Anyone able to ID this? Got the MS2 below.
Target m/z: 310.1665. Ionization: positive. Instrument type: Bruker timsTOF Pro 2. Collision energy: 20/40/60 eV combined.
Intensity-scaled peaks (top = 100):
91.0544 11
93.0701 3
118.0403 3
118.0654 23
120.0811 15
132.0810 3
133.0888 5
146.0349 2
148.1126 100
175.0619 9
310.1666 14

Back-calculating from [M+H]+, 310.1665 - 1.0073 yields a neutral mass of 309.1592 Da.
With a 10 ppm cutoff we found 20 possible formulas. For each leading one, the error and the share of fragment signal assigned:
C17H19N5O +0.9 ppm, 100%
C17H27NS2 +2.4 ppm, 97%
C14H20FN5O2 -2.8 ppm, 100%
C15H24N3O2P -4.5 ppm, 95%
C16H24ClN3O -5.1 ppm, 94%
Parsimony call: C17H19N5O (+0.9 ppm, RDBE 11) beats C14H20FN5O2, which covers the fragments equally but needs more heteroatom kinds.
Explained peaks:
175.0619 C8H7N4O+, loss of C9H13N
148.1126 C10H14N+, loss of C7H6N4O
120.0811 C8H10N+, loss of C9H10N4O
118.0654 C8H8N+, loss of C9H12N4O
91.0544 C7H7+, loss of C10H13N5O; benzyl/tropylium
Product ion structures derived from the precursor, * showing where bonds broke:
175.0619 *CNC(=O)c1nccn2ccnc12
148.1126 *Cc1ccccc1N(C)CC
91.0544 *Cc1ccccc1*
Record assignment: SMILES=CCN(C)c1ccccc1CNC(=O)c1nccn2ccnc12; formula=C17H19N5O
